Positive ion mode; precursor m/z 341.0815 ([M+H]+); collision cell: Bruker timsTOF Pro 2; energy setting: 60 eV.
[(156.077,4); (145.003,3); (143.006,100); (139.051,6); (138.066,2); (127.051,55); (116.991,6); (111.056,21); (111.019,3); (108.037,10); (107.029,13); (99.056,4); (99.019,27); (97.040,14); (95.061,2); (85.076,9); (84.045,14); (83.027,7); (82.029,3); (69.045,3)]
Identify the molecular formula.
C14H14ClFN4O3
Annotate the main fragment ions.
143.006 C7H5ClF+, 127.051 C5H7N2O2+, 99.019 C3H3N2O2+
Structure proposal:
O=C1NC(=O)C2(CCN(C(=O)NCc3c(F)cccc3Cl)C2)N1
